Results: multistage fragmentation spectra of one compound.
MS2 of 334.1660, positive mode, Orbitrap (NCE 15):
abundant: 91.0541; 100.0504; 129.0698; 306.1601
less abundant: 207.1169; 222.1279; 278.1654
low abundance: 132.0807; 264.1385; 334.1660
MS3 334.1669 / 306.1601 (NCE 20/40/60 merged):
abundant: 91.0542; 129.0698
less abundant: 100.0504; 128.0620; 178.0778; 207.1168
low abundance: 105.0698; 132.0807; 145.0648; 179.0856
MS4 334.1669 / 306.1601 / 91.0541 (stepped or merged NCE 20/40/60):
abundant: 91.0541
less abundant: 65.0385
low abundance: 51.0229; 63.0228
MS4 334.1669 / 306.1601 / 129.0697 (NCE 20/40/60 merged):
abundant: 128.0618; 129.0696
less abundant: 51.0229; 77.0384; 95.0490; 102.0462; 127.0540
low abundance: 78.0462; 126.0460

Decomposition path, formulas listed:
C19H20N5O+, minus N2 gives C19H20N3O+, minus C12H13N3O gives C7H7+
C19H20N5O+, minus N2 gives C19H20N3O+, minus C9H11N3O gives C10H9+
What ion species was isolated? [M+H]+
Write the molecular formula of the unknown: C19H19N5O
Deduced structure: O=C(Cn1cnnn1)N1CCc2ccccc2C1Cc1ccccc1
